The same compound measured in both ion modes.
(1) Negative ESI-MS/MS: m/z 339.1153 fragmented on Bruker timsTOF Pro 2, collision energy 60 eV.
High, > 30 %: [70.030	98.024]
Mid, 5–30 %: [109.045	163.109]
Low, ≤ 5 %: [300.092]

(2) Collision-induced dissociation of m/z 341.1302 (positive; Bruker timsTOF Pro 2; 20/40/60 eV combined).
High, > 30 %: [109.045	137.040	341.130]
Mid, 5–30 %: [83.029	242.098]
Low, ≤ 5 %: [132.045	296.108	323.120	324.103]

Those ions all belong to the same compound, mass 340.1226 from 339.1153 as [M-H]-, 340.1229 from 341.1302 as [M+H]+.
1. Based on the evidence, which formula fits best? C19H17FN2O3
2. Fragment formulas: from the [M+H]+ precursor, 323.120 C19H16FN2O2+, 296.108 C18H15FNO2+, 242.098 C15H13FNO+, 137.040 C8H6FO+, 109.045 C7H6F+
3. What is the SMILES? Cc1ccc(F)cc1C(=O)Nc1ccc(CC2CC(=O)NC2=O)cc1
